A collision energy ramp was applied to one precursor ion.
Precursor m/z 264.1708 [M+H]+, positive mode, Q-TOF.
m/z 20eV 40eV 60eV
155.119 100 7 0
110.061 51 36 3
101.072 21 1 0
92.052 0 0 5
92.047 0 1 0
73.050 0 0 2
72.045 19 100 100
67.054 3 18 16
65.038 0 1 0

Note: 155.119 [C8H15N2O+] is the top peak at low CE, replaced by 72.045 [C3H6NO+] once the energy is high.
Which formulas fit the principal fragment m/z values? 155.119 C8H15N2O+; 110.061 C6H8NO+; 101.072 C4H9N2O+; 72.045 C3H6NO+; 67.054 C5H7+. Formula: C14H21N3O2. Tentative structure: Cc1ccc(OC2CCN(C(=O)N(C)C)CC2)nc1. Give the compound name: N,N-dimethyl-4-[(5-methylpyridin-2-yl)oxy]piperidine-1-carboxamide.
